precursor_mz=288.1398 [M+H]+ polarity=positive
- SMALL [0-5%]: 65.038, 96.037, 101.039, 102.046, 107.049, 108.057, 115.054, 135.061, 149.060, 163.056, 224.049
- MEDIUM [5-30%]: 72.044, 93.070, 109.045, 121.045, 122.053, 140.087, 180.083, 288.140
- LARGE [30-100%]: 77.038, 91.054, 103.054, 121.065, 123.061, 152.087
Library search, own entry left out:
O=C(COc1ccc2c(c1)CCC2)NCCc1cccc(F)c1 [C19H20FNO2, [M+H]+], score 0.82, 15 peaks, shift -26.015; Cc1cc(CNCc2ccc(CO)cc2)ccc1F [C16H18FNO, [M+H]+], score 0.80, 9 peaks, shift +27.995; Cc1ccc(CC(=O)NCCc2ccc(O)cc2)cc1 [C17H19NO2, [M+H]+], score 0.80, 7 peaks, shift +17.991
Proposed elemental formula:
C17H18FNO2
Interpreted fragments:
152.087 C9H11FN+; 123.061 C8H8F+; 122.053 C8H7F+; 121.065 C8H9O+; 103.054 C8H7+; 93.070 C7H9+; 91.054 C7H7+; 77.038 C6H5+
Determine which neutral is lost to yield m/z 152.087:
C8H8O2
Putative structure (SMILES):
Cc1ccc(OCC(=O)NCCc2ccc(F)cc2)cc1
Which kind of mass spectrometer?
Bruker timsTOF Pro 2
Energy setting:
stepped 20/40/60 eV
CCS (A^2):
170.9
